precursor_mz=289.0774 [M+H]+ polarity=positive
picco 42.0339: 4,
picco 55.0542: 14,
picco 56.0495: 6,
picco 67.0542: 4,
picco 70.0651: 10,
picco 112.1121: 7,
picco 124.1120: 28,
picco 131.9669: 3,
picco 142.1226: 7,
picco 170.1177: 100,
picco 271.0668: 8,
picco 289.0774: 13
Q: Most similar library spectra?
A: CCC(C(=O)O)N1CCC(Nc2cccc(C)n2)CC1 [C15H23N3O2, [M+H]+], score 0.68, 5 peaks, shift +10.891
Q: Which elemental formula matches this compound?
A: C12H17ClN2O2S
Q: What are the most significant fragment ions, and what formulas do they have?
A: 271.0668 C12H16ClN2OS+, 170.1177 C9H16NO2+, 142.1226 C8H16NO+, 124.1120 C8H14N+, 112.1121 C7H14N+, 70.0651 C4H8N+, 56.0495 C3H6N+, 55.0542 C4H7+
Q: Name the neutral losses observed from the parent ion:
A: H2O (water) to 271.0668
Q: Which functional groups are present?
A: carboxylic acid, tertiary amine, piperidine, thiazole, aryl chloride
Q: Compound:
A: 1-[(5-chloro-1,3-thiazol-2-yl)methyl]-4-ethylpiperidine-4-carboxylic acid
Q: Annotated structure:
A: CCC1(C(=O)O)CCN(Cc2ncc(Cl)s2)CC1
Q: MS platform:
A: Orbitrap ID-X, MSn scans merged into one pseudo-MS2
Q: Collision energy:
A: NCE 20/30/40/60 merged
